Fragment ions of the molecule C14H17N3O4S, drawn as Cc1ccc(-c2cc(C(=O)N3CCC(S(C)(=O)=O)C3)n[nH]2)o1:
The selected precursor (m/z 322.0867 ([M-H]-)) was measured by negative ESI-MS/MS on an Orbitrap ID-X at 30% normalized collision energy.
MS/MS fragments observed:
strong (>30%): 78.9859 [CH3O2S-]
medium (5-30%): 63.9624 [O2S-] 190.0622 [C9H8N3O2-] 242.0934 [C13H12N3O2-]
weak (<5%): 41.9984 [CNO-]
